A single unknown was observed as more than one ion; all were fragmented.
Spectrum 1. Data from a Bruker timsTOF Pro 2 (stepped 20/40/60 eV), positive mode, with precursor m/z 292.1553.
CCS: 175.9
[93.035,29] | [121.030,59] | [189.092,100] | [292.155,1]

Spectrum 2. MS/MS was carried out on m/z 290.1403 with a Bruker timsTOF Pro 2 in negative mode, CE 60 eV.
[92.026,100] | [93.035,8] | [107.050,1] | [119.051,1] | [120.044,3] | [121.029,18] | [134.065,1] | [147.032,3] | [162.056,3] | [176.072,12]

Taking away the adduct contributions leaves 291.1480 from 292.1553 as [M+H]+; 291.1476 from 290.1403 as [M-H]-.
formula: C16H21NO4
fragments: from the [M-H]- precursor, 176.072 C10H10NO2-; 121.029 C7H5O2-; 93.035 C6H5O-; 92.026 C6H4O-
name: 2-{[3-(cyclopentyloxy)phenyl]formamido}butanoic acid
smiles: C1CCC(Oc2cccc(C(=O)NC(CC)C(=O)O)c2)C1
